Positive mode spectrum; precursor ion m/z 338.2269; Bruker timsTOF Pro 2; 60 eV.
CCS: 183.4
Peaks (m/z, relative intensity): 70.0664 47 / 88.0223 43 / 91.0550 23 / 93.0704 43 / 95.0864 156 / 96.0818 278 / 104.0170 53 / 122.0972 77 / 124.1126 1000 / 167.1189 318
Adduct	[M+H]+
Neutral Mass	337.2188
Formula	C18H31N3OS
Diagnostic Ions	70.0664 = pyrrolinium (proline/pyrrolidine immonium)
Groups	tertiary amine; urea; thioether; piperidine; pyrrolidine
Smiles	O=C(NC1CCN2CCCC2C1)N1CCSC2(CCCCC2)C1
